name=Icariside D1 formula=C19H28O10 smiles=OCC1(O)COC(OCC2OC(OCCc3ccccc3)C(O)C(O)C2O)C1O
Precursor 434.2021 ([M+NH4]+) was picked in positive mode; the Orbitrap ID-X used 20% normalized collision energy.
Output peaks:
strong (>30%): 115.039 [C5H7O3+] 133.049 [C5H9O4+] 145.049 [C6H9O4+]
medium (5-30%): 85.028 [C4H5O2+] 87.044 [C4H7O2+] 97.028 [C5H5O2+] 127.039 [C6H7O3+] 150.076 163.060 [C6H11O5+] 259.082 [C11H15O7+] 285.134 [C14H21O6+] 295.103 [C11H19O9+]
weak (<5%): 69.033 [C4H5O+] 147.080 [C10H11O+] 189.091 [C12H13O2+] 201.091 [C13H13O2+] 219.102 [C13H15O3+] 223.061 241.071 [C11H13O6+] 277.093 [C11H17O8+]
